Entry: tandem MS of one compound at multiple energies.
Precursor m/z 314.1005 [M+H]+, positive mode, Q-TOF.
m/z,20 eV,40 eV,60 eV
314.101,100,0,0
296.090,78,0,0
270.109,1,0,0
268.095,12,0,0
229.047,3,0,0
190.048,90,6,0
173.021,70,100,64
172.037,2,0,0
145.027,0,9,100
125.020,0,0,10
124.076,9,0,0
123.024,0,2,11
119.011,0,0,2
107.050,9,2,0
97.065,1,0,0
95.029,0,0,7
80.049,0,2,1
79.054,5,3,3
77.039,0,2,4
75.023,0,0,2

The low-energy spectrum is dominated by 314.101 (C15H15F3NO3+), the high-energy spectrum by 145.027 (C7H4F3+).
1. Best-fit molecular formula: C15H14F3NO3
2. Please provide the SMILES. O=C(O)C1CC2CCC1N2C(=O)c1ccc(C(F)F)cc1F
